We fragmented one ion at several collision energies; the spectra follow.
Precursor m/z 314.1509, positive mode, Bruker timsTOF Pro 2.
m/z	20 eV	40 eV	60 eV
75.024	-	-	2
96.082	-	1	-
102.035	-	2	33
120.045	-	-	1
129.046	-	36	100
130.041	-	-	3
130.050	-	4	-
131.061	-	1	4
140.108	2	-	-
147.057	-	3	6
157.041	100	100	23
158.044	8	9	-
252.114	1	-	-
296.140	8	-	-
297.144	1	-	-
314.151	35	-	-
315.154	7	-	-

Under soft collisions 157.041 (C9H5N2O+) leads; under hard collisions 129.046 (C8H5N2+) leads.
In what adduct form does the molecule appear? [M+H]+
Which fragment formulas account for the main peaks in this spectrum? 157.041 C9H5N2O+; 129.046 C8H5N2+
Formula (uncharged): C17H19N3O3
Predicted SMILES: O=C(O)CCC1CCCN(C(=O)c2ccc3nccnc3c2)C1
Give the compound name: 3-[1-(quinoxaline-6-carbonyl)piperidin-3-yl]propanoic acid
